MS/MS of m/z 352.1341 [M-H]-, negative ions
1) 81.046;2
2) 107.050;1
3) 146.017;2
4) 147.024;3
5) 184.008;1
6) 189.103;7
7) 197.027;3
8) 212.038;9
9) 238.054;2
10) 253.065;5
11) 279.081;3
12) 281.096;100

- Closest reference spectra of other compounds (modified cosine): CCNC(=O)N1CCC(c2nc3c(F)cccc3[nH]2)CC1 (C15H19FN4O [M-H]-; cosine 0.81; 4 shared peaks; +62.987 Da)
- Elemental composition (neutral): C16H23N3O4S
- Identify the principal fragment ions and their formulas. 281.096 C13H17N2O3S-; 253.065 C11H13N2O3S-; 212.038 C9H10NO3S-
- SMILES: CCNC(=O)N1CCC(NS(=O)(=O)c2ccc3c(c2)CCCO3)C1
- Putative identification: 3-(3,4-dihydro-2H-1-benzopyran-6-sulfonamido)-N-ethylpyrrolidine-1-carboxamide
- Instrument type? Bruker timsTOF Pro 2
- CE: 40 eV
- CCS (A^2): 189.8
